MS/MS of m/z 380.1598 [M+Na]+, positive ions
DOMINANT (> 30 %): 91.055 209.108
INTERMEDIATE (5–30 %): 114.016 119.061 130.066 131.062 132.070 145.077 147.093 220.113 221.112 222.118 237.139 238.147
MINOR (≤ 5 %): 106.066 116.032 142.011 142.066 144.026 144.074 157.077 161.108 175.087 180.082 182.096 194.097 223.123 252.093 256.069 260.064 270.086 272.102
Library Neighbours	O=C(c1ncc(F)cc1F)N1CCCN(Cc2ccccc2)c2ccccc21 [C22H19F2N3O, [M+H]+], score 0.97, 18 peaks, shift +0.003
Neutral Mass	357.1689
Formula	C19H23N3O4
Smiles	NC(=O)C12CCOCC1CN(C(=O)CN1CCc3ccccc3C1=O)C2
Name	(3aR,7aR)-2-[2-(1-oxo-1,2,3,4-tetrahydroisoquinolin-2-yl)acetyl]-octahydropyrano[3,4-c]pyrrole-7a-carboxamide
Instrument	Bruker timsTOF Pro 2
Collision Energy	60 eV
Ccs	180.6
